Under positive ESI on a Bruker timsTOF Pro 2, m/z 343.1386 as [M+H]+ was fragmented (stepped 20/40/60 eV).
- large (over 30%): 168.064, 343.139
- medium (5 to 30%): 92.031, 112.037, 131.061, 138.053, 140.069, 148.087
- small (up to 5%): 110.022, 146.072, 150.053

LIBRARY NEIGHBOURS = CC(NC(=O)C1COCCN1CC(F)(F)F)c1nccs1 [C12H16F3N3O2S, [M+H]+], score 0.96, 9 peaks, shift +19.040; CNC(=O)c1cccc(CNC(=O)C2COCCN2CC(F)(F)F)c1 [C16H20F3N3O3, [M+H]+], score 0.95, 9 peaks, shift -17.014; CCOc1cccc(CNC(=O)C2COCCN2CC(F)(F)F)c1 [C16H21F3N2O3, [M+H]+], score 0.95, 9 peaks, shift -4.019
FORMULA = C15H17F3N4O2
FRAGMENTS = 168.064 C6H9F3NO+, 148.087 C8H10N3+, 140.069 C5H9F3N+, 131.061 C8H7N2+, 112.037 C3H5F3N+
GROUPS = amide, tertiary amine, benzene ring, morpholine, imidazole, trifluoromethyl
SMILES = O=C(NCc1nc2ccccc2[nH]1)C1COCCN1CC(F)(F)F
NAME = N-[(1H-1,3-benzodiazol-2-yl)methyl]-4-(2,2,2-trifluoroethyl)morpholine-3-carboxamide
